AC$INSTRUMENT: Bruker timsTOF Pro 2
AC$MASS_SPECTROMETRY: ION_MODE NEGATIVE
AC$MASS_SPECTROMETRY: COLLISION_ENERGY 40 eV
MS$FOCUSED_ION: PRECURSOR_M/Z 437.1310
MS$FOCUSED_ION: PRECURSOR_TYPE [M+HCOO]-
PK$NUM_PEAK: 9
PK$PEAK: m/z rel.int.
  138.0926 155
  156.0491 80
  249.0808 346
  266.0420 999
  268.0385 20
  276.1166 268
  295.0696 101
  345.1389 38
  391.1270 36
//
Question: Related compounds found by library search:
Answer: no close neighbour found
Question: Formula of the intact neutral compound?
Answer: C20H25ClN2O2S
Question: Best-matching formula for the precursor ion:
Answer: C21H26ClN2O4S-
Question: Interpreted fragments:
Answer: 266.0420 C13H13ClNOS-; 249.0808 C13H14ClN2O-; 138.0926 C8H12NO-
Question: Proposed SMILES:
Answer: O=C(NCC1(c2ccc(Cl)cc2)CC1)C1CSCN1C(=O)C1CCCC1
